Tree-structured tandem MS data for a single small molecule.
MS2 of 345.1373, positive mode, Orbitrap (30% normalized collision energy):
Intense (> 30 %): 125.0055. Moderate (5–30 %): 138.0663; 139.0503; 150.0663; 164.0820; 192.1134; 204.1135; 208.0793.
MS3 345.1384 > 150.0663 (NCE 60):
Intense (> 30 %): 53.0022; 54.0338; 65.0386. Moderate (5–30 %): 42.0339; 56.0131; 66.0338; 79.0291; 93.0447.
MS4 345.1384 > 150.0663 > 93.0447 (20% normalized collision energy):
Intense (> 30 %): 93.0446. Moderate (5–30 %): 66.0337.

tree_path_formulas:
C17H21N4O2S+ -(C10H13NOS)-> C7H8N3O+ -(C2H3NO)-> C5H5N2+
ADDUCT: [M+H]+
FORMULA: C17H20N4O2S
SMILES: Cc1ccc(C(=O)NC(C)C2CN(C(=O)c3ccc(C)s3)C2)nn1
